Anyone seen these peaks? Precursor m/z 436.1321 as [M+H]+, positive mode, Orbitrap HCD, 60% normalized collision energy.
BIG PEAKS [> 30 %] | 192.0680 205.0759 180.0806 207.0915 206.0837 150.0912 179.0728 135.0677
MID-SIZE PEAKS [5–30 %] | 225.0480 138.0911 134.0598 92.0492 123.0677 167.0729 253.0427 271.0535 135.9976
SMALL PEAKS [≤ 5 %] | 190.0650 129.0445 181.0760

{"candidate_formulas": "C23H21N3O4S (-1.0 ppm), C12H26N3O12P (-1.3 ppm), C13H16F3N9O5 (+5.0 ppm); 116 CHNOPSFCl formulas within 5 ppm", "formula": "C23H21N3O4S", "precursor_ion": "C23H22N3O4S+", "fragments": "207.0915 C14H11N2+; 205.0759 C14H9N2+; 180.0806 C13H10N+; 150.0912 C9H12NO+; 135.0677 C8H9NO+", "smiles": "COc1ccc(C)cc1NC(=O)CN1N=C(c2ccccc2)c2ccccc2S1(=O)=O"}
